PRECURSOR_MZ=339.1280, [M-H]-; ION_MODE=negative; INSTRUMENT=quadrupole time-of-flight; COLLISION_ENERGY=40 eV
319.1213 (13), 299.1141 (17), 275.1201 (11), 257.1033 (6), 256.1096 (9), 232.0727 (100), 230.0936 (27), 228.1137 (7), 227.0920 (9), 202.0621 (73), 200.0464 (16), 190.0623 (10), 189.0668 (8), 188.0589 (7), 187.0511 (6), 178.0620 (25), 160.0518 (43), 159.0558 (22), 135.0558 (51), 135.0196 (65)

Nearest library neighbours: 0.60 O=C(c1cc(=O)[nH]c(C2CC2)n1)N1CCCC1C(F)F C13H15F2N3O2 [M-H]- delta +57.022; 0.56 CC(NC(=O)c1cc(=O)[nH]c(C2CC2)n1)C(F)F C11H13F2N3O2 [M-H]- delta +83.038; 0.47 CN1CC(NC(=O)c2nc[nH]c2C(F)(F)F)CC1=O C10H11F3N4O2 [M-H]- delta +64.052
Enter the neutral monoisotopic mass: 340.1347
Formula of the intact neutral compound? C15H18F2N4O3
Main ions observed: 319.1213 C15H16FN4O3-, 299.1141 C15H15N4O3-, 135.0558 C7H7N2O-, 135.0196 C6H3N2O2-
Structure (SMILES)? O=C(c1cc(=O)[nH]c(C2CC2)n1)N1CCCCNC(=O)C(F)(F)C1
Name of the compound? 5-(2-cyclopropyl-6-oxo-1,6-dihydropyrimidine-4-carbonyl)-3,3-difluoro-1,5-diazonan-2-one
